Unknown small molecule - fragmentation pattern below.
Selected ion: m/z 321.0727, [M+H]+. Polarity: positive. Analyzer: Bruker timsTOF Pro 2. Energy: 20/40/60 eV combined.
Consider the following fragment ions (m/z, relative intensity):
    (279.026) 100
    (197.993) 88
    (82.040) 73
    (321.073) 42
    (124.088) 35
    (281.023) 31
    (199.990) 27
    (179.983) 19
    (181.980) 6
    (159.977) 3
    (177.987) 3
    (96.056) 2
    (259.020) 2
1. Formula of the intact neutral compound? C12H12ClF3N4O
2. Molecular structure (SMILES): CC(C)n1ncnc1Cn1cc(C(F)(F)F)cc(Cl)c1=O
